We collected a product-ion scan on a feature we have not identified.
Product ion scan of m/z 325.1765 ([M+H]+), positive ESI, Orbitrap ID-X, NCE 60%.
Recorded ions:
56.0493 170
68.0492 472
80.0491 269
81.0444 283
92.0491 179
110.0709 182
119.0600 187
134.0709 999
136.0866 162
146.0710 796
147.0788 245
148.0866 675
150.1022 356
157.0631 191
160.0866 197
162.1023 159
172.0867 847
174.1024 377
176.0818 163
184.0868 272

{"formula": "C17H20N6O", "smiles": "Cc1cc(NCC2CCC(c3nc(C4CC4)n[nH]3)O2)c(C#N)cn1"}
